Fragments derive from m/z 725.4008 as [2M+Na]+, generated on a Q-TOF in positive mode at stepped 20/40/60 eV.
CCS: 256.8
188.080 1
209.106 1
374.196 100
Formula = C20H25N5O
Smiles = CC(CNC(=O)N1CCCn2c(cc3ccccc32)C1)Cn1cccn1
Name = N-[2-methyl-3-(1H-pyrazol-1-yl)propyl]-1H,2H,3H,4H,5H-[1,4]diazepino[1,2-a]indole-2-carboxamide
